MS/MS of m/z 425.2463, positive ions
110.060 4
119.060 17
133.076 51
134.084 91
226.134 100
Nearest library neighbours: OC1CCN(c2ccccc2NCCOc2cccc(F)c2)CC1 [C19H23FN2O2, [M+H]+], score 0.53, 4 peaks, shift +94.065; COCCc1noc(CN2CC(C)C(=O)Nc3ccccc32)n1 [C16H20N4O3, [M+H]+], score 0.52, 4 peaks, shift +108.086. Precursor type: [M+H]+. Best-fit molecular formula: C26H28N6. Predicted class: Organoheterocyclic compounds > Pyridines and derivatives > 2-pyridylmethylamines. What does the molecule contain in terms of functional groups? tertiary amine, pyridine. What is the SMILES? c1ccc(CN(CCN(Cc2ccccn2)Cc2ccccn2)Cc2ccccn2)nc1. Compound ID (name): TPEN. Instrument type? Orbitrap ID-X. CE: NCE 20/30/60 merged.
